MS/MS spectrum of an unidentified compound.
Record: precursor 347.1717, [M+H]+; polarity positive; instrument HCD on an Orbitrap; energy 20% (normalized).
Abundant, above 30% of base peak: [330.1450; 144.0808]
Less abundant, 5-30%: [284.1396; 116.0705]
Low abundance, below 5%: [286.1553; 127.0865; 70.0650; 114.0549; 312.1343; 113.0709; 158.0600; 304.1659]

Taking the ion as [M+H]+, the neutral mass is 347.1717 - 1.0073 = 346.1644 Da.
Within 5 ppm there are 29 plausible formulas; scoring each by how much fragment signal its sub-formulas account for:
C9H24ClFN8O3 +0.1 ppm, 75%
C17H22N4O4 +0.9 ppm, 99%
C10H22N10O2S -1.1 ppm, 98%
C10H28ClN6O3P -1.4 ppm, 75%
C15H24F2N4OS +1.5 ppm, 83%
Best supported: C17H22N4O4, mass error +0.9 ppm, RDBE 9.
MS2 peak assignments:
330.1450 C17H20N3O4+, loss of ammonia (H3N)
286.1553 C16H20N3O2+, loss of CH3NO2
284.1396 C16H18N3O2+, loss of CH5NO2
144.0808 C10H10N+, loss of C7H13N3O4
127.0865 C6H11N2O+, loss of C11H12N2O3
116.0705 C5H10NO2+, loss of C12H13N3O2
Fragment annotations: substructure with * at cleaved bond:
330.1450 *C(=O)NCCCC(NC(=O)Cn1ccc2c(C)cccc21)C(=O)O
144.0808 *Cn1ccc2c(C)cccc21
Q: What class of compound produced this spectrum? Amino acids, peptides, and analogues
We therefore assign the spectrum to Cc1cccc2c1ccn2CC(=O)NC(CCCNC(N)=O)C(=O)O, a compound of formula C17H22N4O4.
Caveat: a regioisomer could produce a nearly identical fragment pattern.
